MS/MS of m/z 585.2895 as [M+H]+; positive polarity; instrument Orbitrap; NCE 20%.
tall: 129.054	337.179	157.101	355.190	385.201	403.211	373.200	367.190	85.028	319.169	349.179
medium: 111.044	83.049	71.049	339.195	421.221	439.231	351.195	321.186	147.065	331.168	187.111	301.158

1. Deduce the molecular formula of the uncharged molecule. C29H44O12
2. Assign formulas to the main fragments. 403.211 C23H31O6+; 385.201 C23H29O5+; 373.200 C22H29O5+; 367.190 C23H27O4+; 355.190 C22H27O4+; 157.101 C12H13+; 129.054 C6H9O3+; 85.028 C4H5O2+
3. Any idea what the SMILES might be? CC1OC(OC2CC(O)C3(CO)C4C(O)CC5(C)C(C6=CC(=O)OC6)CCC5(O)C4CCC3(O)C2)C(O)C(O)C1O
4. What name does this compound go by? ouabain
5. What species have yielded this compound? Strophanthus kombe, Strophanthus gratus and 2 more
